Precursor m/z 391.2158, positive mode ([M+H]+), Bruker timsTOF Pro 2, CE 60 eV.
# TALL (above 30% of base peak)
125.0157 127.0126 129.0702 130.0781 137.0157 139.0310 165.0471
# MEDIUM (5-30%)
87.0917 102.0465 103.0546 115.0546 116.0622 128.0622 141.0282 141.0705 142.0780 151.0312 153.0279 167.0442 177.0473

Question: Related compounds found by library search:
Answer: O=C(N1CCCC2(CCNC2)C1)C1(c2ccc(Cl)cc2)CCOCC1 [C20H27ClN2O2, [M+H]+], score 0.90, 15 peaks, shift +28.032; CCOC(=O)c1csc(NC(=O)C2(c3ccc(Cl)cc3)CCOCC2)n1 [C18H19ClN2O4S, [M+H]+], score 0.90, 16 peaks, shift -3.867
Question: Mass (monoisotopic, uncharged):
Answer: 390.2074
Question: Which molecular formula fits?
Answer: C22H31ClN2O2
Question: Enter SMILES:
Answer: O=C(N1CCN(C2CCCCC2)CC1)C1(c2ccc(Cl)cc2)CCOCC1
